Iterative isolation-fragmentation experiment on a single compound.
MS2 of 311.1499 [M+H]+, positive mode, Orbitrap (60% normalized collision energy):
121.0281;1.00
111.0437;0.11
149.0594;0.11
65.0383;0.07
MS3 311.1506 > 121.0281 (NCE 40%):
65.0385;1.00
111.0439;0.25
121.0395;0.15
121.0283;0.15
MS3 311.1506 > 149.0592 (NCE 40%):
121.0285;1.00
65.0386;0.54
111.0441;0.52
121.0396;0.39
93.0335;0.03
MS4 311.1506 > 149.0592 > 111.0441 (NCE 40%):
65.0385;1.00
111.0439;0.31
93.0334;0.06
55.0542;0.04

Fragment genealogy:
C17H19N4O2+ -(C10H14N4)-> C7H5O2+
C17H19N4O2+ -(C8H10N4)-> C9H9O2+ -(C3H2)-> C6H7O2+
Predicted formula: C17H18N4O2. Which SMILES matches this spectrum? CCOc1ccc(C(=O)Nc2nc3cccnc3n2CC)cc1.
